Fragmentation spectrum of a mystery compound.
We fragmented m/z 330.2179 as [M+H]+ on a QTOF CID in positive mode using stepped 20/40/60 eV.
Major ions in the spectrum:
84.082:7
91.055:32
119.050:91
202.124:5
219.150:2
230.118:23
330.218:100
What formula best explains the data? C19H27N3O2. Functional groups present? amide; primary amine; benzene ring; piperidine. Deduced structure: Cc1ccc(C(=O)N2CCCC(C(=O)N3CCCC(N)C3)C2)cc1.
